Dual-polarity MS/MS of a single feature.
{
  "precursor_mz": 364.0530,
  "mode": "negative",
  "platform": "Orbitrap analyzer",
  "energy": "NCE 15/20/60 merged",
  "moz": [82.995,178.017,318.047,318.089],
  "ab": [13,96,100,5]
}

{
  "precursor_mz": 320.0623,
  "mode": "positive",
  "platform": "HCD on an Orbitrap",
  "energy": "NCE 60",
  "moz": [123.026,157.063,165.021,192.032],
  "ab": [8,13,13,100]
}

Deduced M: 319.0548 from 364.0530 as [M+HCOO]-, 319.0550 from 320.0623 as [M+H]+.
1. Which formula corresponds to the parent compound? C15H14ClN3OS
2. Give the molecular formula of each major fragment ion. from the [M+HCOO]- precursor, 318.047 C15H13ClN3OS-
3. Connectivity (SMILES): OC(CCNc1ncnc2ccc(Cl)cc12)c1ccsc1
